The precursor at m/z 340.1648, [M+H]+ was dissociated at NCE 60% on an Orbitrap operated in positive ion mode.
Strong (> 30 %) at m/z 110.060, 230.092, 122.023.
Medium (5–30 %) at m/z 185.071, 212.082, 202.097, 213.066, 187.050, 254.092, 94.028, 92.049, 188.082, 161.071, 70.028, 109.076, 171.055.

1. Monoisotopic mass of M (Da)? 339.1583
2. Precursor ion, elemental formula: C19H22N3O3+
3. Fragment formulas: 254.092 C14H12N3O2+; 230.092 C12H12N3O2+; 213.066 C12H9N2O2+; 212.082 C12H10N3O+; 202.097 C11H12N3O+; 185.071 C11H9N2O+; 122.023 C6H4NO2+; 94.028 C5H4NO+
4. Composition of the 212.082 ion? C12H10N3O+
5. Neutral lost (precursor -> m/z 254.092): C5H10O
6. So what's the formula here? C19H21N3O3
7. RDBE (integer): 11
8. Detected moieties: amide; benzene ring; pyridine
9. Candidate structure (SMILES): CC(=O)Nc1cccc(NC(=O)c2ccnc(OC3CCCC3)c2)c1
